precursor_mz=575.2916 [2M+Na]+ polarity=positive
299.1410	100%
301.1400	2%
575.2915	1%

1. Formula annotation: C12H24N2O3S
2. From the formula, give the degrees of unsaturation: 2
3. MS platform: Bruker timsTOF Pro 2
4. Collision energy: 20/40/60 eV combined
5. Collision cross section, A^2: 232.2
